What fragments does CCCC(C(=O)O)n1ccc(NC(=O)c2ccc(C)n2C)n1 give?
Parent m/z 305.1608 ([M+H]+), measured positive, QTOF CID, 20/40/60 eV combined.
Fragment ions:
{80.050, 12.6} [C5H6N+];{81.058, 17.1} [C5H7N+];{96.081, 100.0} [C6H10N+];{122.061, 82.0} [C7H8NO+];{259.156, 11.8} [C14H19N4O+]
{287.151, 31.5} [C15H19N4O2+];{305.162, 84.7} [C15H21N4O3+]
Collision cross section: 175.5
